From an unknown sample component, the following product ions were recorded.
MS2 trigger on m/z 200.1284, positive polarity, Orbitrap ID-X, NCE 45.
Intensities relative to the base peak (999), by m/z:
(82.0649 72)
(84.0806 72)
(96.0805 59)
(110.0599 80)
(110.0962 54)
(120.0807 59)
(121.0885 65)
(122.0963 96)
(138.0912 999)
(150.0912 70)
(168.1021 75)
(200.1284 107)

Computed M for [M+H]+: 200.1284 - 1.0073 = 199.1211
The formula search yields C10H17NO3 as the only fit within 5 ppm (error +1.4 ppm; RDBE 3).
Main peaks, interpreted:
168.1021 C9H14NO2+, loss of methanol (CH4O)
150.0912 C9H12NO+, loss of CH6O2
138.0912 C8H12NO+, loss of C2H6O2
122.0963 C8H12N+, loss of C2H6O3
110.0599 C6H8NO+, loss of C4H10O2
84.0806 C5H10N+, loss of C5H8O3; tetrahydropyridinium (piperidine type)
82.0649 C5H8N+, loss of C5H10O3
Annotated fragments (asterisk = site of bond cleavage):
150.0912 *CC1(C*)C(=O)C2CCN1CC2
110.0599 *C(=O)C1CCN(*)CC1
84.0806 *C1CCN(*)CC1
82.0649 *C1CCN(*)CC1
Name: 2-(Hydroxymethyl)-2-(methoxymethyl)-1-azabicyclo(2.2.2)octan-3-one; Formula: C10H17NO3; SMILES: COCC1(CO)C(=O)C2CCN1CC2
Class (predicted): Quinuclidones
